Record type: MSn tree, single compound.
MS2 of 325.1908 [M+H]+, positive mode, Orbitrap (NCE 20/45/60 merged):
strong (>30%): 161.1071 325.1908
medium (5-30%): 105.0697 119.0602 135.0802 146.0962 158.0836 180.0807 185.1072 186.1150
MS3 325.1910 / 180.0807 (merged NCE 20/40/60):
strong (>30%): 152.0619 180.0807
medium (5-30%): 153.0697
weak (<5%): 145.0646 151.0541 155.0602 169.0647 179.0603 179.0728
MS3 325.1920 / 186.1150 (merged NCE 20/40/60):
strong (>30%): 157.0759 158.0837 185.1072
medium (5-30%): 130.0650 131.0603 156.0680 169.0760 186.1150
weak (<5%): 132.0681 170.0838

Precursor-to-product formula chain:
C20H25N2O2+, minus C8H11O2 gives C12H14N2+
What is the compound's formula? C20H24N2O2. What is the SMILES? Cc1cccc(OCC(=O)Nc2ccccc2N2CCCC2)c1C.
